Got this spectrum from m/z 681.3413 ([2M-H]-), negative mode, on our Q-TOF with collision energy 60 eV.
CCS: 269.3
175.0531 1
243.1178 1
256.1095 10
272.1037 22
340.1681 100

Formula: C19H23N3O3
Fragments: 340.1681 C19H22N3O3-, 272.1037 C14H14N3O3-, 256.1095 C14H14N3O2-
Groups: amide; alcohol; benzene ring; imidazole
Smiles: C1CC1C1(O)CN(C(=O)c2ccc3c(c2)[nH]c(=O)n3C2CCCC2)C1
